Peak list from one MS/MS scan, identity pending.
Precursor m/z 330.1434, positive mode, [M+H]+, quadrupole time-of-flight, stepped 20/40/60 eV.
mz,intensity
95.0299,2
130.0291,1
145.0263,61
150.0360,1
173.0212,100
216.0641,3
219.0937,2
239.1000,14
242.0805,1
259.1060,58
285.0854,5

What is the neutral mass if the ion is [M+H]+? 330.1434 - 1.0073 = 329.1361 Da.
formula_candidates=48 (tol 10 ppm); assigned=C15H18F3N3O2; error=+3.1 ppm; rdbe=7
Interpretation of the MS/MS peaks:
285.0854 C13H12F3N2O2+, loss of dimethylamine or ethylamine (C2H7N)
259.1060 C12H14F3N2O+, loss of C3H5NO
216.0641 C10H9F3NO+, loss of C5H10N2O
173.0212 C8H4F3O+, loss of C7H15N3O
145.0263 C7H4F3+, loss of C8H15N3O2
Bond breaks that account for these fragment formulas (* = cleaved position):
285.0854 *C(=O)N1CCN(C(=O)c2ccccc2C(F)(F)F)CC1
259.1060 *N1CCN(C(=O)c2ccccc2C(F)(F)F)CC1
173.0212 *C(=O)c1ccccc1C(F)(F)F
145.0263 *c1ccccc1C(F)(F)F
Taken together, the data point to O=C(NCC)N1CCN(C(=O)c2ccccc2C(F)(F)F)CC1 (C15H18F3N3O2).
